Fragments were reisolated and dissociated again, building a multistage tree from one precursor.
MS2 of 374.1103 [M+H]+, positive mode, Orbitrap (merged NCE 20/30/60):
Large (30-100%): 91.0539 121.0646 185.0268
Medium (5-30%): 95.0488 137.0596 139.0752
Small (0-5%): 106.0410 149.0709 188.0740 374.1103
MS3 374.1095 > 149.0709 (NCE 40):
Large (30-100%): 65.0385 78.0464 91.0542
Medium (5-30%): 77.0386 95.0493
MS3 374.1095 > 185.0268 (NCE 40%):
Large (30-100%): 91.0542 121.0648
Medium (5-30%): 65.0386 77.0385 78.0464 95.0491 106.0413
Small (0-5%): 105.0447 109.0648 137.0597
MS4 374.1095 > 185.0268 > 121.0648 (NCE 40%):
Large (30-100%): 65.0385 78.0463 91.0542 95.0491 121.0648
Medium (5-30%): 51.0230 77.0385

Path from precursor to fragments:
C16H24NO5S2+ -(C8H15NO2S)-> C8H9O3S+ -(O2S)-> C8H9O+
formula: C16H23NO5S2
smiles: COc1ccc(S(=O)(=O)N2CCCC3(CCS(=O)(=O)C3)C2)c(C)c1
